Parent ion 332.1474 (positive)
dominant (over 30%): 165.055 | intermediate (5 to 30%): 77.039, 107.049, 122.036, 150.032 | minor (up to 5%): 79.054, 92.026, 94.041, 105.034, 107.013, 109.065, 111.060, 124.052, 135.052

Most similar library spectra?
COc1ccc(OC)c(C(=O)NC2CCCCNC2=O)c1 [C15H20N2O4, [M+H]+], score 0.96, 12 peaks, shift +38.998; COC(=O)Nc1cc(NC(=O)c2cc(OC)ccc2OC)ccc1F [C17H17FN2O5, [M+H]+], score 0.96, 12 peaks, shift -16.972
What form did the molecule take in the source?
[M+H]+
How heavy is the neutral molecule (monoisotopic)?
331.1395
Candidate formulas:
C8H23Cl2N9O (-0.4 ppm), C16H20F3NO3 (+1.8 ppm), C13H24F3NO3S (-8.4 ppm), C12H16F3N7O (+9.9 ppm); 49 CHNOPSFCl formulas within 10 ppm
Based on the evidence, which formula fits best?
C16H20F3NO3
Product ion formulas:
165.055 C9H9O3+; 122.036 C7H6O2+; 107.049 C7H7O+
Substructure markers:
77.039 = phenyl
Please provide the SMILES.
COc1ccc(OC)c(C(=O)NC2CCCCC2C(F)(F)F)c1
Which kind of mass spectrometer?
Bruker timsTOF Pro 2
Collision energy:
40 eV
CCS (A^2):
170.6
